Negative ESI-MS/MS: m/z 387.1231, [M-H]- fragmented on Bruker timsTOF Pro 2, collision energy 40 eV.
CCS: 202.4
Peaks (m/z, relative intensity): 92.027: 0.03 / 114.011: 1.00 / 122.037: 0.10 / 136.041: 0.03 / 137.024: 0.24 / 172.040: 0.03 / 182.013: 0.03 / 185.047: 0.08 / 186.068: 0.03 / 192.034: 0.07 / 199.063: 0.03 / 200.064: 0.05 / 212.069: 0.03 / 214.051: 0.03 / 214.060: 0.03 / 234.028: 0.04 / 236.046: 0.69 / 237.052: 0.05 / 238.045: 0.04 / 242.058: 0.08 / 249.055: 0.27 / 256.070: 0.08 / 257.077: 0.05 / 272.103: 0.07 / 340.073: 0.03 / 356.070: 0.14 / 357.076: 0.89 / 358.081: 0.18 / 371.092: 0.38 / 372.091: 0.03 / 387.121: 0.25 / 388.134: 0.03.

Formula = C19H21ClN4O3
Groups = amide; methoxy; benzene ring; pyrazole; aryl chloride
Smiles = COc1ccc(Cn2ncc(C)c2NC(=O)c2cc(Cl)cn2C)cc1OC
